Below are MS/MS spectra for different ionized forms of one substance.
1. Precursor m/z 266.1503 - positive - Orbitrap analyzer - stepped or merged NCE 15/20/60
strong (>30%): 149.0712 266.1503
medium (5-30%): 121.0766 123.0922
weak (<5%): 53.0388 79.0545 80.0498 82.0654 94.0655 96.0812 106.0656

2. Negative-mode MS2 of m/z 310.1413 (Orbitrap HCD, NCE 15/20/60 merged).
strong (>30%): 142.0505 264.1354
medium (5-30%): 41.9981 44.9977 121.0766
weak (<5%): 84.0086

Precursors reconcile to 265.1430 from 266.1503 as [M+H]+; 265.1431 from 310.1413 as [M+HCOO]-.
So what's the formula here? C13H19N3O3. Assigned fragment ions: from the [M+HCOO]- precursor, 264.1354 C13H18N3O3-; 142.0505 C6H8NO3-; 121.0766 C7H9N2-; 41.9981 CNO-. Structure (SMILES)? Cc1ccc(NC(=O)NC2(CO)CCOC2)c(C)n1.
